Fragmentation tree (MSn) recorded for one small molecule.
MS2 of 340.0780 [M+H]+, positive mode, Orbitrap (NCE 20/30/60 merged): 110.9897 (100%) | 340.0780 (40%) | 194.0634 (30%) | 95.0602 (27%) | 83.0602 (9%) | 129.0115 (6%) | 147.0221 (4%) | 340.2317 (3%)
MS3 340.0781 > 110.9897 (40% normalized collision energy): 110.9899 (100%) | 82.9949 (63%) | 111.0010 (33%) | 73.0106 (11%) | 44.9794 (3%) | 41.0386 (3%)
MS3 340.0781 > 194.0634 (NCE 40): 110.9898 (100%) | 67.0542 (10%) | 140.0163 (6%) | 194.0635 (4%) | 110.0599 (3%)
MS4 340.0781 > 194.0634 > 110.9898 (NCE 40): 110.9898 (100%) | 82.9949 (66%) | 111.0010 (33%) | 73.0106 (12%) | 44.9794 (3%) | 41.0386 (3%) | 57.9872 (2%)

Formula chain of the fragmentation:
C14H18N3O3S2+ -(C9H15N3O2S)-> C5H3OS+
C14H18N3O3S2+ -(C4H6N2O2S)-> C10H12NOS+ -(C5H9N)-> C5H3OS+
{"formula": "C14H17N3O3S2", "smiles": "Cn1ccnc1S(=O)(=O)C1CCN(C(=O)c2ccsc2)CC1"}
